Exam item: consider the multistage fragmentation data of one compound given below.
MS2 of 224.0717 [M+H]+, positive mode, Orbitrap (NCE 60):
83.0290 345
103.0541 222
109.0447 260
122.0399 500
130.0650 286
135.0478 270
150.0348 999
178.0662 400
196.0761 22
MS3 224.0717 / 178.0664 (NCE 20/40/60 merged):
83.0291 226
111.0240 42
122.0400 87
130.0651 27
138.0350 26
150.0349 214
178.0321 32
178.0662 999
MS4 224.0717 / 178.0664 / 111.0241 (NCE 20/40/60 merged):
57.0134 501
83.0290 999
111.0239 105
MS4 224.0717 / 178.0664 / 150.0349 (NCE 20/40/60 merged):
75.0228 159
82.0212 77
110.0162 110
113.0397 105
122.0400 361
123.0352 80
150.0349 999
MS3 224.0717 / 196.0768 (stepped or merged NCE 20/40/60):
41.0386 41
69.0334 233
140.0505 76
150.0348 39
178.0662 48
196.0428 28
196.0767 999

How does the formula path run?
C11H11FNO3+, minus CH2O2 gives C10H9FNO+, minus C4H5N gives C6H4FO+
C11H11FNO3+, minus CH2O2 gives C10H9FNO+, minus C2H4 gives C8H5FNO+
C11H11FNO3+, minus CO gives C10H11FNO2+
So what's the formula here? C11H10FNO3
Compound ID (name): 2-fluoro-5-(2-oxopyrrolidin-1-yl)benzoic acid
Please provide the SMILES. c1(F)ccc(N2CCCC2=O)cc1C(=O)O
